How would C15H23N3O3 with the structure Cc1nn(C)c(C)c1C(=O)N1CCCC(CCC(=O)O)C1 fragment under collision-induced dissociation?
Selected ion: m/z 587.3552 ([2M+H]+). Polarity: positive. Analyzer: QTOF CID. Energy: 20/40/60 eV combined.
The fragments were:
294.1811 : 100, 166.0859 : 5, 152.1072 : 14, 140.1077 : 10, 137.0715 : 20
CCS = 230.3
